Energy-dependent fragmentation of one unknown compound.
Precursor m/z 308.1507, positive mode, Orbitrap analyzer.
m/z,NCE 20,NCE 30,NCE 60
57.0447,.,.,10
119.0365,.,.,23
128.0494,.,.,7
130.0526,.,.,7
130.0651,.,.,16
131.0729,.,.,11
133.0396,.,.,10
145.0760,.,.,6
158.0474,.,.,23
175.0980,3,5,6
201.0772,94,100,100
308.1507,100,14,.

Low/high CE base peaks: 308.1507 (C17H18N5O+) / 201.0772 (C10H9N4O+).
What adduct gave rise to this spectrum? [M+H]+. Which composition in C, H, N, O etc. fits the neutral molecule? C17H17N5O. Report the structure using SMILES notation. Cc1cn(-c2ccc(NC(=O)Nc3ccccc3C)cc2)nn1. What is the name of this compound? DDX3-IN-1.
